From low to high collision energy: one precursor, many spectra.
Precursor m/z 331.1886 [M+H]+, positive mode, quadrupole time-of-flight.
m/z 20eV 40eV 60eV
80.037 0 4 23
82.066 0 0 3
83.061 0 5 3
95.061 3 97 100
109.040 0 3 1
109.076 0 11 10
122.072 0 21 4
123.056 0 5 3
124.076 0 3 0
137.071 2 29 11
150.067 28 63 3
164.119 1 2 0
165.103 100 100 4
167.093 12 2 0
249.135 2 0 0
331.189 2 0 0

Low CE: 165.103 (C9H13N2O+) most intense. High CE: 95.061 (C5H7N2+) most intense.
FORMULA: C16H22N6O2
SMILES: CN(C)c1cnc(C(=O)NC2CCCOC2c2cnn(C)c2)cn1
NAME: 5-(dimethylamino)-N-[(2R,3S)-2-(1-methyl-1H-pyrazol-4-yl)oxan-3-yl]pyrazine-2-carboxamide
